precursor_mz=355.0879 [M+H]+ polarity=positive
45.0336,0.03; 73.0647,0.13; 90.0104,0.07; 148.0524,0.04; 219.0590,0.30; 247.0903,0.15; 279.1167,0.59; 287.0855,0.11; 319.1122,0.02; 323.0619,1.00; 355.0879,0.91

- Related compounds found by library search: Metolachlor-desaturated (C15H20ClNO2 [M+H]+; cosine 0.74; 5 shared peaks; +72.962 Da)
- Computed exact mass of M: 354.0805
- Best-fit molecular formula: C16H19ClN2O3S
- Ontology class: Benzenoids > Phenol ethers > Anisoles
- What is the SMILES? c1(OC)ccc(-c2csc(N(CCCOC)C(=O)CCl)n2)cc1
- Instrument: Orbitrap ID-X
- Which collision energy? NCE 20
